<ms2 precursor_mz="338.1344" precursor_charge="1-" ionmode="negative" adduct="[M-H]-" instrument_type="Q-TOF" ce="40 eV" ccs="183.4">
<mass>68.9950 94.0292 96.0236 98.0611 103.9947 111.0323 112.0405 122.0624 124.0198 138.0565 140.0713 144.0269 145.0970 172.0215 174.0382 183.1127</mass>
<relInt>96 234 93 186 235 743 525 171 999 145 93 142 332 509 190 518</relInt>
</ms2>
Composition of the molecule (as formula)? C13H20F3N3O4
Annotated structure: CN(C)CCN(CC(=O)O)C(=O)C1CC(=O)N(CC(F)(F)F)C1
Give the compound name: 2-{N-[2-(dimethylamino)ethyl]-1-[5-oxo-1-(2,2,2-trifluoroethyl)pyrrolidin-3-yl]formamido}acetic acid
